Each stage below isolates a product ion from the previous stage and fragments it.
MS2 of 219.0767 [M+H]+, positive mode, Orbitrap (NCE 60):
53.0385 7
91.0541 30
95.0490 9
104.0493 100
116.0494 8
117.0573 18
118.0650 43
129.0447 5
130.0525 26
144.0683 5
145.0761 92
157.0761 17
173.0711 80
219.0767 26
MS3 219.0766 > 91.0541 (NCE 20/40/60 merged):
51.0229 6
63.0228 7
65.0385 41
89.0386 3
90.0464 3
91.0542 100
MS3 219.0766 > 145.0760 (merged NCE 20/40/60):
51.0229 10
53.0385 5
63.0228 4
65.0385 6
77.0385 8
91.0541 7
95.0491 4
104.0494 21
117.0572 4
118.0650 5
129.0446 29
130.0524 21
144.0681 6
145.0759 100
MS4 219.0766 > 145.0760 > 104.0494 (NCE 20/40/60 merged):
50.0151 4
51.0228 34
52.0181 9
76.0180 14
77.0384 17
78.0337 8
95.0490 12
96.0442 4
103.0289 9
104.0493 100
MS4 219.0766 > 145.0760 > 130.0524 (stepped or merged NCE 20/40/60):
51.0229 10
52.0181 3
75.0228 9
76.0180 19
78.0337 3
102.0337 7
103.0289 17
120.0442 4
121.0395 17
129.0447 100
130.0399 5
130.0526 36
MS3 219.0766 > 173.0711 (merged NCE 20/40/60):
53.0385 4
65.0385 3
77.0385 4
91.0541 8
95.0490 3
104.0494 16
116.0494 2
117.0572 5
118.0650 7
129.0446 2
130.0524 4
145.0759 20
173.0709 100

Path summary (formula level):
C11H11N2O3+ -(C2H2O3)-> C9H9N2+ -(C2H3N)-> C7H6N+
C11H11N2O3+ -(C2H2O3)-> C9H9N2+ -(CH3)-> C8H6N2+
C11H11N2O3+ -(CH2O2)-> C10H9N2O+
Question: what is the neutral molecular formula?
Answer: C11H10N2O3
Question: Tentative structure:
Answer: Cc1ccc2c(=O)c(C(=O)O)cn(C)c2n1
